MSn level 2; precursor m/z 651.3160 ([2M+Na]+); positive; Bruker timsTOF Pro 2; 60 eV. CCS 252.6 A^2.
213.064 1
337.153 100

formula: C18H22N2O3
fragments: 337.153 C18H22N2NaO3+
smiles: CN(C(=O)COc1ccccc1C#N)C1C2CCOC2C1(C)C
name: 2-(2-cyanophenoxy)-N-{7,7-dimethyl-2-oxabicyclo[3.2.0]heptan-6-yl}-N-methylacetamide
